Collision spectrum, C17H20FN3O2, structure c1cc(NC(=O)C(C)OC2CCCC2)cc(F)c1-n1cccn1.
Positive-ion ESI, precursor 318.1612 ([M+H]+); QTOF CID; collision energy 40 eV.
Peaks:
strong (>30%): 204.0936 [C11H11FN3+]
medium (5-30%): 162.0590 [C9H7FN2+] 177.0812 178.0779 [C9H9FN3+]
weak (<5%): 135.0482 [C8H6FN+] 142.0527 [C9H6N2+] 150.0715 [C9H9FN+] 157.0759 161.0528 [C9H6FN2+] 184.0865 [C11H10N3+] 217.0650 232.0884 [C12H11FN3O+] 250.0982 [C12H13FN3O2+] 318.1615 [C17H21FN3O2+]
